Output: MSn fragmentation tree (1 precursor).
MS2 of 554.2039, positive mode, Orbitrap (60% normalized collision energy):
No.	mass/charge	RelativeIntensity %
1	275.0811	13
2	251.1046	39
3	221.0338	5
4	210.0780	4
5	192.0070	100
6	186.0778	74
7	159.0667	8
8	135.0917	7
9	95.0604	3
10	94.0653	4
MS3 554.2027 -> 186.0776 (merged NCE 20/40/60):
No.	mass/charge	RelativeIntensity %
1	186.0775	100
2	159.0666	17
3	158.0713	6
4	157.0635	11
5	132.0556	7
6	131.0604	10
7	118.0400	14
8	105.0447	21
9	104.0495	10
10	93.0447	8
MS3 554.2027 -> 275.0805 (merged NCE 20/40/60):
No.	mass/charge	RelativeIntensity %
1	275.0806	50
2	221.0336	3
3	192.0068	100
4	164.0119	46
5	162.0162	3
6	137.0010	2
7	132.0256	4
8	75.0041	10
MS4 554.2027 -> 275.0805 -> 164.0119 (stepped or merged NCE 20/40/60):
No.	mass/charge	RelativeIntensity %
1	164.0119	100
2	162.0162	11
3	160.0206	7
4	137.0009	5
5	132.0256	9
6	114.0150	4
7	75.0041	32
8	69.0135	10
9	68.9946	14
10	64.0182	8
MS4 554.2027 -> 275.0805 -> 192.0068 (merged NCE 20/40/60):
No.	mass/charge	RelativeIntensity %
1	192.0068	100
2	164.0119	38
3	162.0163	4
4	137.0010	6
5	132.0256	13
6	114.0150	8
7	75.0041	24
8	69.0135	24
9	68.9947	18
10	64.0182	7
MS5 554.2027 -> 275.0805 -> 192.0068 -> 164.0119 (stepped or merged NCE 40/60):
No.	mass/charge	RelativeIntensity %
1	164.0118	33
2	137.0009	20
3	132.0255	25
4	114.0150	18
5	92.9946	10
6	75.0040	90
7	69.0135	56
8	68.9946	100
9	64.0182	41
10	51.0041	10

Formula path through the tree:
C26H24F4N9O+ -(C17H16F4N4O)-> C9H8N5+
C26H24F4N9O+ -(C14H13N7)-> C12H11F4N2O+ -(C6H9NO)-> C6H2F4N+
C26H24F4N9O+ -(C14H13N7)-> C12H11F4N2O+ -(C5H9N)-> C7H2F4NO+ -(CO)-> C6H2F4N+
1. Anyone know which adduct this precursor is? [M+H]+
2. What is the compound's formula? C26H23F4N9O
3. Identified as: Itacitinib
4. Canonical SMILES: N#CCC1(n2cc(-c3ncnc4[nH]ccc34)cn2)CN(C2CCN(C(=O)c3ccnc(C(F)(F)F)c3F)CC2)C1
